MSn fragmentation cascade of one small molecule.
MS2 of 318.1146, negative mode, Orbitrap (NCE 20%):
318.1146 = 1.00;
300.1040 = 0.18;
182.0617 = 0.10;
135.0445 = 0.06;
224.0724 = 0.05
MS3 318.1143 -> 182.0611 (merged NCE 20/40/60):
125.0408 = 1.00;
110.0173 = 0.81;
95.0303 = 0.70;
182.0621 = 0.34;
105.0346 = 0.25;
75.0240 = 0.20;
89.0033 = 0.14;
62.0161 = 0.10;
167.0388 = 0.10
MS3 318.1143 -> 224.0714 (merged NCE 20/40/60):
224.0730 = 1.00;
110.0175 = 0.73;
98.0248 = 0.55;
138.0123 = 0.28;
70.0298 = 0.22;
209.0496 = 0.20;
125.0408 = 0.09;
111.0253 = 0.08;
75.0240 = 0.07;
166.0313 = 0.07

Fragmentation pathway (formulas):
C17H17FNO4- -(C5H9FO3)-> C12H8NO-
C17H17FNO4- -(C3H7FO2)-> C14H10NO2-
ADDUCT	[M-H]-
FORMULA	C17H18FNO4
SMILES	COc1ccc(C(=O)NCC2(O)CCCc3occc32)cc1F
